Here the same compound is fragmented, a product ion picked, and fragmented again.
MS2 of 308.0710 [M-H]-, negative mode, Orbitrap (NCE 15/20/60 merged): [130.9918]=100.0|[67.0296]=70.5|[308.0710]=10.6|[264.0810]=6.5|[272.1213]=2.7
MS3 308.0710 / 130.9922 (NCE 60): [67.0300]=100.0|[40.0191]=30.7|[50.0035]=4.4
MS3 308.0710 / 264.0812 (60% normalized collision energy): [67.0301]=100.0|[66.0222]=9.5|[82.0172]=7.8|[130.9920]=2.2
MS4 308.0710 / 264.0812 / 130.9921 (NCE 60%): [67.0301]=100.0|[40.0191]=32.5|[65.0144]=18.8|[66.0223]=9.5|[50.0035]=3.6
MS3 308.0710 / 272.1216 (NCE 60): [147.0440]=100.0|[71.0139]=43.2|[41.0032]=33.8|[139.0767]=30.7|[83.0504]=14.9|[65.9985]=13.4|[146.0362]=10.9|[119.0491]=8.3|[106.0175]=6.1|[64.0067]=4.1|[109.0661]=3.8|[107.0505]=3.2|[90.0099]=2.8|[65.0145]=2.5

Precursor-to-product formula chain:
C13H14N3O4S-, minus C10H11NO2 gives C3H3N2O2S-
C13H14N3O4S-, minus CO2 gives C12H14N3O2S-, minus C9H11N gives C3H3N2O2S-
FORMULA: C13H15N3O4S
SMILES: O=S(=O)(Nc1ccc(C(C)(C)C(=O)O)cc1)c1cnc[nH]1
